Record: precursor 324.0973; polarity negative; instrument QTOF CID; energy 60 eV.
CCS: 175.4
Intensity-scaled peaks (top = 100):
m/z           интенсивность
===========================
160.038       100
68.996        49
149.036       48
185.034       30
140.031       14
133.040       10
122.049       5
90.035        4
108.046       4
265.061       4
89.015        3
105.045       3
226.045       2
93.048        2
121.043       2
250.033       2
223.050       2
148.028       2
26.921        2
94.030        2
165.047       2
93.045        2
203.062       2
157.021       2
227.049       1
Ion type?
[M-H]-
Elemental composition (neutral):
C15H14F3N3O2
What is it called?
N-(2-methoxy-5-methylpyridin-3-yl)-2-methyl-6-(trifluoromethyl)pyridine-3-carboxamide
Resolved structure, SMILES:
COc1ncc(C)cc1NC(=O)c1ccc(C(F)(F)F)nc1C
